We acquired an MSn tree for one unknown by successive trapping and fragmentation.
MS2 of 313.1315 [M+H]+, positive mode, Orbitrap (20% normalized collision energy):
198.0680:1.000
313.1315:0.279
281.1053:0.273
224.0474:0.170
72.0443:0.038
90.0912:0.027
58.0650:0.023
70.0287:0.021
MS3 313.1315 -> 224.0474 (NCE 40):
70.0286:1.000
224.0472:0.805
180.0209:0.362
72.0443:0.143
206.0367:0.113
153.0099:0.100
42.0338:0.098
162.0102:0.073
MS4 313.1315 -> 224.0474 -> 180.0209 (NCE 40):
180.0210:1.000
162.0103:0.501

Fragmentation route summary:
C15H22ClN2O3+ -(C4H11NO)-> C11H11ClNO2+ -(C2H4O)-> C9H7ClNO+
Formula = C15H21ClN2O3
Smiles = COCC(C)NC(=O)N1CCOC(c2ccc(Cl)cc2)C1
